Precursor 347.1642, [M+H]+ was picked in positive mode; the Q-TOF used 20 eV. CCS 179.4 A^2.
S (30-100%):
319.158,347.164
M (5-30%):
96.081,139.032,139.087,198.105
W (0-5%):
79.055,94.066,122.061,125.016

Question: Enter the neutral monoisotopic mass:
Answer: 346.1560
Question: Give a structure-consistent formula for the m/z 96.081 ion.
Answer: C6H10N+
Question: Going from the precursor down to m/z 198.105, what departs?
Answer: C7H7N3O
Question: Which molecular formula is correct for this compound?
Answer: C18H23ClN4O
Question: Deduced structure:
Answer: C1CC(C(=O)NCC(C)(C)Cc2cccc(Cl)c2)Cc2nn[nH]c21
